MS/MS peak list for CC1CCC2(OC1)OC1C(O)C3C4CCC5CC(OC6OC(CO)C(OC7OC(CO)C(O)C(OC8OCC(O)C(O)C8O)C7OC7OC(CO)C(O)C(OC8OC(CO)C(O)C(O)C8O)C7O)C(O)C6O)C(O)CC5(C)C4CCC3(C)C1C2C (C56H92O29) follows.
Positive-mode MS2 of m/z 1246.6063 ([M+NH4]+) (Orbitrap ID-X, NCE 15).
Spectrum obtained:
(163.0599;70) (C6H11O5+)
(295.1027;100) (C11H19O9+)
(325.1139;85) (C12H21O10+)
